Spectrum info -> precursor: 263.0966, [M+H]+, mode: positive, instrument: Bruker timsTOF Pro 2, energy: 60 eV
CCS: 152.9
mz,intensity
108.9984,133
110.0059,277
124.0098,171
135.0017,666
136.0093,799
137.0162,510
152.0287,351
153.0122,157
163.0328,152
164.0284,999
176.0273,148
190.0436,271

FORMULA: C12H14N4OS
GROUPS: amide, aniline nitrogen, piperidine, thiophene, pyrimidine
SMILES: NC(=O)C1CCCN(c2ncnc3ccsc23)C1
NAME: 1-{thieno[3,2-d]pyrimidin-4-yl}piperidine-3-carboxamide
